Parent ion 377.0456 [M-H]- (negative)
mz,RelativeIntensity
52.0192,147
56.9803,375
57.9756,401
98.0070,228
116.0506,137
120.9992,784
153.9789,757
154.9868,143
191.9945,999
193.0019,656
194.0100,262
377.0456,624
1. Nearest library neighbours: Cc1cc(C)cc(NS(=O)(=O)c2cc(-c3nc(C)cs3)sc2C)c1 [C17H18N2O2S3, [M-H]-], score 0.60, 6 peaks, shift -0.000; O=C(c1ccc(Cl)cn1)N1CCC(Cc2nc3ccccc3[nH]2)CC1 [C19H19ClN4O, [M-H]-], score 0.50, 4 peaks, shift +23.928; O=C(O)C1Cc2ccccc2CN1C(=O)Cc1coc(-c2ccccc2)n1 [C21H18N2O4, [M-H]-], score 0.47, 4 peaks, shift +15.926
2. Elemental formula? C17H18N2O2S3
3. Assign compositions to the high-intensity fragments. 193.0019 C9H7NS2-, 191.9945 C9H6NS2-, 120.9992 C6H3NS-
4. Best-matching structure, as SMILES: CCc1ccccc1NS(=O)(=O)c1cc(-c2nc(C)cs2)sc1C
5. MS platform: Orbitrap ID-X, MSn scans merged into one pseudo-MS2
6. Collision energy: NCE 20/40/45/60 merged
